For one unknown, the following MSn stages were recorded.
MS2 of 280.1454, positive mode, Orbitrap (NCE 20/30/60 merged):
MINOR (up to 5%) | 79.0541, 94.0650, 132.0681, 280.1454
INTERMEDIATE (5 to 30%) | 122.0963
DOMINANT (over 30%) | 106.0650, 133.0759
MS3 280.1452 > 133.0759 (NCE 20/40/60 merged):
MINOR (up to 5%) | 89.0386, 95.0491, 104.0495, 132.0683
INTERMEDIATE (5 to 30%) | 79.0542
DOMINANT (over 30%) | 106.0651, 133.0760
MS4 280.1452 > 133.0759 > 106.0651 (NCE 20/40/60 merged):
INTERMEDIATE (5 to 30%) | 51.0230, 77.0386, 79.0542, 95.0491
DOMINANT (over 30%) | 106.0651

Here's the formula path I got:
C17H18N3O+ -(C9H9NO)-> C8H9N2+ -(CHN)-> C7H8N+
1. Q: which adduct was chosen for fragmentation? [M+H]+
2. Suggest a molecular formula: C17H17N3O
3. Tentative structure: CCc1ccc(NC(=O)Nc2c[nH]c3ccccc23)cc1
